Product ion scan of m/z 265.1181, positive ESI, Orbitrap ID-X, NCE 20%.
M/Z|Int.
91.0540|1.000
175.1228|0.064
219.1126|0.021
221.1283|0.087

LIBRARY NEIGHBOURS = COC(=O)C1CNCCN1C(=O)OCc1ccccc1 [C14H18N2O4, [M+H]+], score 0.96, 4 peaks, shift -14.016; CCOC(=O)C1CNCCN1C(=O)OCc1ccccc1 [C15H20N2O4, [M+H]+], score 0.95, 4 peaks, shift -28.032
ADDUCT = [M+H]+
FORMULA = C13H16N2O4
DIAGNOSTIC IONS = 91.0540 = benzyl/tropylium
GROUPS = carboxylic acid, secondary amine, carbamate, benzene ring, piperazine
SMILES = O=C(O)C1CN(C(=O)OCc2ccccc2)CCN1
